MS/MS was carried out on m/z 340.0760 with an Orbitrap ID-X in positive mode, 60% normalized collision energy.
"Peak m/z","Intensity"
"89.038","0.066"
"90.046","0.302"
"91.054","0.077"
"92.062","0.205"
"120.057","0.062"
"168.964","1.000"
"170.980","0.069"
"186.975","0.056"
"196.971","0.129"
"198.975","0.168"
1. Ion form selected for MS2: [M+H]+
2. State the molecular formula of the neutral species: C13H18BrN5O
3. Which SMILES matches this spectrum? CCCCn1nnc(NCc2cc(Br)ccc2OC)n1
4. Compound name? N-(5-bromo-2-methoxybenzyl)-2-butyl-2H-tetrazol-5-amine
